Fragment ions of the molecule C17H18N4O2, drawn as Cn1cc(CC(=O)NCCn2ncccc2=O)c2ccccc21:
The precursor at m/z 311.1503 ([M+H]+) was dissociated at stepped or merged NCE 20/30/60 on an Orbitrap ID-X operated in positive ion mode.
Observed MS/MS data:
mz=123.0551 y=22 id=C6H7N2O+
mz=140.0818 y=23 id=C6H10N3O+
mz=144.0806 y=100 id=C10H10N+
mz=172.0757 y=7 id=C11H10NO+
mz=215.1181 y=13 id=C13H15N2O+
mz=311.1500 y=14 id=C17H19N4O2+
